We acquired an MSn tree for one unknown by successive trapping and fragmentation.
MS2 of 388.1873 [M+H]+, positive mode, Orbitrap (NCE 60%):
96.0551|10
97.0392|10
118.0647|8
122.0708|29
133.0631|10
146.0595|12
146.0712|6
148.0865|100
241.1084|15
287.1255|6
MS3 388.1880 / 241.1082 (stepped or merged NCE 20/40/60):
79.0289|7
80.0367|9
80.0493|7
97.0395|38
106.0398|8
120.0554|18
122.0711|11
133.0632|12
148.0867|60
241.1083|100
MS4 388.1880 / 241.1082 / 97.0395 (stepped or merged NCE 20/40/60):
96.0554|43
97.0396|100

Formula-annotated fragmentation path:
C21H22N7O+, minus C8H9N3 gives C13H13N4O+
- State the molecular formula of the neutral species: C21H21N7O
- Name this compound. 1-{6-[4-(PYRIMIDIN-2-YL)PIPERAZIN-1-YL]PYRIDAZINE-3-CARBONYL}-2,3-DIHYDRO-1H-INDOLE
- SMILES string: n1nc(N2CCN(c3ncccn3)CC2)ccc1C(=O)N1CCc2ccccc21
